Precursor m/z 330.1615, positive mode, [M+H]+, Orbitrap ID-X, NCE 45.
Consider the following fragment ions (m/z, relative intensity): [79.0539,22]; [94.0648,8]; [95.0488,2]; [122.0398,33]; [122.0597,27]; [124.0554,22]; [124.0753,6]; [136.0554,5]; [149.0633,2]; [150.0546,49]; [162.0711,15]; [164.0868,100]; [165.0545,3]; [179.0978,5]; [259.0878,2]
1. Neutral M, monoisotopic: 329.1540
2. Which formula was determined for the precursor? C18H21FN3O2+
3. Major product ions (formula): 164.0868 C10H11FN+, 162.0711 C10H9FN+, 150.0546 C8H8NO2+, 124.0554 C7H7FN+, 122.0597 C7H8NO+, 122.0398 C7H5FN+, 94.0648 C6H8N+, 79.0539 C6H7+
4. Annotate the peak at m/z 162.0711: C10H9FN+
5. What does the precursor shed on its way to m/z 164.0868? C8H10N2O2
6. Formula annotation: C18H20FN3O2
7. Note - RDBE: 10
8. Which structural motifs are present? amide, aniline nitrogen, benzene ring, pyridine, pyrrolidine, aryl fluoride
9. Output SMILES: CCc1cc(C(=O)NC2CCN(c3ccccc3F)C2)cc(=O)[nH]1
